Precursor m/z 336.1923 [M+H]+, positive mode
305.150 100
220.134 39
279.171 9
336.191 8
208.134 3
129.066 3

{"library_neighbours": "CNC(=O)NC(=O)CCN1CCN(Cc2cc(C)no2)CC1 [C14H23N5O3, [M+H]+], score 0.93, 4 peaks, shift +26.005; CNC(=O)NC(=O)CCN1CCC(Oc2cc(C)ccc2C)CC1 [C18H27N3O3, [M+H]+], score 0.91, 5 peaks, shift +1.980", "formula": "C17H25N3O4", "neutral_losses": "CH5N (methylamine) to 305.150", "smiles": "CNC(=O)NC(=O)CCN1CCc2cc(OC)c(OC)cc2CC1", "instrument": "Bruker timsTOF Pro 2", "collision_energy": "20 eV", "ccs": "183.8"}
